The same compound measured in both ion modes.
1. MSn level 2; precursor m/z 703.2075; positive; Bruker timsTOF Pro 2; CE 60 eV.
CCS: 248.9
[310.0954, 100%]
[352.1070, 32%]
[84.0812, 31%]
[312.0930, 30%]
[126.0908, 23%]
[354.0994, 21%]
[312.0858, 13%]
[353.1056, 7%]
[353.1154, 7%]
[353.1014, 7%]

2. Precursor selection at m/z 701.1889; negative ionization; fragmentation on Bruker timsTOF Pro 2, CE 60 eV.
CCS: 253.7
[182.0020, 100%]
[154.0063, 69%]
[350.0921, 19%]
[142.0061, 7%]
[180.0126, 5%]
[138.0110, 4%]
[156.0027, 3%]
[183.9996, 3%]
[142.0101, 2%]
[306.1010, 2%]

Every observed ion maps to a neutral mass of 351.1001 from 703.2075 as [2M+H]+; 351.0981 from 701.1889 as [2M-H]-.
Write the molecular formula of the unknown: C16H18ClN3O4
Note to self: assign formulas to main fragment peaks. from the [2M+H]+ precursor, 310.0954 C14H17ClN3O3+; 126.0908 C7H12NO+; 84.0812 C5H10N+
Propose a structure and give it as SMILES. CC(=O)N1CCC(NC(=O)Cn2c(=O)oc3cc(Cl)ccc32)CC1
